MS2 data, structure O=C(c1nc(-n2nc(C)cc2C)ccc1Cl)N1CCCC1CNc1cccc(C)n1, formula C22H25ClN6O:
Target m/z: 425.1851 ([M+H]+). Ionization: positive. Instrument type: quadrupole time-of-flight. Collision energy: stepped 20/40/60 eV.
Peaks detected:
171.0798|100
206.0486|47
234.0433|16
317.1168|37
371.1985|22
407.1751|44
425.1859|99
Ion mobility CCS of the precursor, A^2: 204.9
